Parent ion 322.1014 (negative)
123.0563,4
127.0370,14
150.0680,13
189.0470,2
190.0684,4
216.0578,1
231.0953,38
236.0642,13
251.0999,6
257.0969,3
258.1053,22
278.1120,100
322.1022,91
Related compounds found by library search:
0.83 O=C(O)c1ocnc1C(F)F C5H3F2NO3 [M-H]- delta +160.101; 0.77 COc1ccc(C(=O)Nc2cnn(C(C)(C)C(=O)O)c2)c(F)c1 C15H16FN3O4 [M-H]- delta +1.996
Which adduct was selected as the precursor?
[M-H]-
Elemental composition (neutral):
C15H15F2N3O3
Ion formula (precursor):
C15H14F2N3O3-
Annotate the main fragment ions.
278.1120 C14H14F2N3O-, 258.1053 C14H13FN3O-, 236.0642 C11H8F2N3O-, 127.0370 C7H5F2-, 123.0563 C6H7N2O-
Which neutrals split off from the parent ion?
CO2 (carbon dioxide) to 278.1120
Propose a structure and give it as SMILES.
Cc1cc(F)c(C(=O)Nc2cnn(C(C)(C)C(=O)O)c2)cc1F
Instrument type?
Bruker timsTOF Pro 2
CE:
20 eV
Collision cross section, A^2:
166.8
